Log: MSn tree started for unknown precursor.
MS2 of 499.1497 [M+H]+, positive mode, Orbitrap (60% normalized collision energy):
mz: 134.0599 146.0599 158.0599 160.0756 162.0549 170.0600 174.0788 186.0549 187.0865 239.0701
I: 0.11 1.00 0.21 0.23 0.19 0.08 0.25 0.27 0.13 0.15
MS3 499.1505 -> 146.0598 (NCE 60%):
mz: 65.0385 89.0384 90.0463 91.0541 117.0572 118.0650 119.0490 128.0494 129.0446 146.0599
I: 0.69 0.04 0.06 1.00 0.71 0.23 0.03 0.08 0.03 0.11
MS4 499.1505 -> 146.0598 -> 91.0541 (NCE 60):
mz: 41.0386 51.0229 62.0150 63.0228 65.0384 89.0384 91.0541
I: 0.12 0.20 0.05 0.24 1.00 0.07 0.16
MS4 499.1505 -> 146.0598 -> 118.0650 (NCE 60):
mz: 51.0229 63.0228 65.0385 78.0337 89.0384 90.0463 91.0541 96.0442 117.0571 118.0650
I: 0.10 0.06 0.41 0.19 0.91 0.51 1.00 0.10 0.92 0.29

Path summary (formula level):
C28H23N2O7+ -(C19H15NO6)-> C9H8NO+ -(C2HNO)-> C7H7+
C28H23N2O7+ -(C19H15NO6)-> C9H8NO+ -(CO)-> C8H8N+
formula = C28H22N2O7
smiles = O=C(COc1ccc2c(-c3ccccc3)cc(=O)oc2c1)NC(Cc1c[nH]c2ccc(O)cc12)C(=O)O
name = EiM07-29406
